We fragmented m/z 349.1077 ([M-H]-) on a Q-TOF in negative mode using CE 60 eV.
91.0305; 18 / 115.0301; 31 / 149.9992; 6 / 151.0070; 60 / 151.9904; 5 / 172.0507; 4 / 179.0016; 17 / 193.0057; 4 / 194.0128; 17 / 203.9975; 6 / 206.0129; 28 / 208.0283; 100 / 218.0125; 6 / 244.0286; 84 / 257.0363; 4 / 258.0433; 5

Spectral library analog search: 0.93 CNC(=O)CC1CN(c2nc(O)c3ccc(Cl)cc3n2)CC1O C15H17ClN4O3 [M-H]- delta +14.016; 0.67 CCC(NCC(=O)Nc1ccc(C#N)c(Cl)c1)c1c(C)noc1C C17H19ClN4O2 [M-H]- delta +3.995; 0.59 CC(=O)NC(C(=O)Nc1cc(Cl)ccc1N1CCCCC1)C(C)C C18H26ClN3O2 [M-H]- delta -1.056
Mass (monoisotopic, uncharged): 350.1146
Which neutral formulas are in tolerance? C16H19ClN4O3 (+1.2 ppm), C13H20ClFN4O4 (-2.1 ppm), C11H20Cl2N8O (+3.6 ppm), C14H18ClF3N4O (+8.1 ppm), C20H19N2O2P (-9.8 ppm); 99 CHNOPSFCl formulas within 10 ppm
Formula: C16H19ClN4O3
Annotate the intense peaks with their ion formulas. 244.0286 C12H7ClN3O-; 208.0283 C9H7ClN3O-; 206.0129 C9H5ClN3O-; 194.0128 C8H5ClN3O-; 179.0016 C8H4ClN2O-; 151.0070 C7H4ClN2-; 149.9992 C7H3ClN2-; 115.0301 C7H3N2-
Canonical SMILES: CN(C)C(=O)CC1CN(c2nc(O)c3ccc(Cl)cc3n2)CC1O
